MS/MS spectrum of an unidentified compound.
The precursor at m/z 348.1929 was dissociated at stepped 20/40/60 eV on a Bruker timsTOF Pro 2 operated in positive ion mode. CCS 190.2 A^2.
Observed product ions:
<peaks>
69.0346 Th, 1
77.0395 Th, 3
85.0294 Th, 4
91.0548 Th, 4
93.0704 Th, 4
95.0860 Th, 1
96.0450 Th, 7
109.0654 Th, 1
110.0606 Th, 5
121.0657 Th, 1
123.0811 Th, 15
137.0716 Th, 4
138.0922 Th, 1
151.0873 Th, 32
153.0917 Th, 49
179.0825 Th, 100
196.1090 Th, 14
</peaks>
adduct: [M+H]+
formula: C18H25N3O4
groups: amide, methoxy, furan, pyrimidine
smiles: CCc1ccc(C(COC)NC(=O)CCc2c(C)nc(C)[nH]c2=O)o1
